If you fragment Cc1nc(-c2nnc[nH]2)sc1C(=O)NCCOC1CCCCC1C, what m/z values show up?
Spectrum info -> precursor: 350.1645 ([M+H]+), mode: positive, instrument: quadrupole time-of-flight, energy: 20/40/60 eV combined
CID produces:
(70.995,7%)
(72.003,4%)
(95.036,5%)
(111.997,6%)
(112.022,23%)
(139.033,3%) "C6H7N2S+"
(165.024,10%) "C6H5N4S+"
(167.039,30%) "C6H7N4S+"
(169.036,2%)
(193.018,41%) "C7H5N4OS+"
(195.014,2%)
(236.060,13%) "C9H10N5OS+"
(254.071,19%) "C9H12N5O2S+"
(350.165,100%) "C16H24N5O2S+"
Ion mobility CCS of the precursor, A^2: 192.3
